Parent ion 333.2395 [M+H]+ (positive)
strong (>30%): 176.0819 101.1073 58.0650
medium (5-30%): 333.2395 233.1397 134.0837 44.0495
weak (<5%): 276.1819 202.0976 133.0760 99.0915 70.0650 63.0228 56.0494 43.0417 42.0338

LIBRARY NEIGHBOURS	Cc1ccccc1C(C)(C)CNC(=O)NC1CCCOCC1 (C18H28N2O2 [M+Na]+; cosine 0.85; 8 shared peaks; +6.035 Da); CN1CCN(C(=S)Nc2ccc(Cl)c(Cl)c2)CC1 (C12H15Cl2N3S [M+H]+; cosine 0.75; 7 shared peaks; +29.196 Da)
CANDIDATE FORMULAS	C17H36N2S2 (+0.7 ppm), C17H28N6O (-0.7 ppm), C19H31F3O (-1.4 ppm); 7 CHNOPSFCl formulas within 5 ppm
FORMULA	C17H28N6O
PRECURSOR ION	C17H29N6O+
FRAGMENTS	176.0819 C9H10N3O+, 101.1073 C5H13N2+, 58.0650 C3H8N+
GROUPS	tertiary amine, urea, pyridine, piperazine
SMILES	c1c(CNC(=O)N2CCN(C)CC2)ccnc1N1CCN(C)CC1
INSTRUMENT	Orbitrap ID-X, MSn scans merged into one pseudo-MS2
COLLISION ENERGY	merged NCE 20/30/40/60
